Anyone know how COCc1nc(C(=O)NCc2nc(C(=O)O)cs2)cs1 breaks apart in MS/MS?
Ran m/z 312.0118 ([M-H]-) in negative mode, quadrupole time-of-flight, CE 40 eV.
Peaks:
m/z (Th);INTENSITY
92.014;0.068
111.002;0.061
112.010;0.108
134.036;0.070
144.020;0.100
146.037;0.024
150.012;0.040
157.027;0.158
158.035;0.083
162.997;0.041
164.004;0.022
180.023;0.090
189.001;0.086
190.008;1.000
195.024;0.075
195.976;0.032
203.015;0.079
219.012;0.030
226.996;0.031
Collision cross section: 173.9
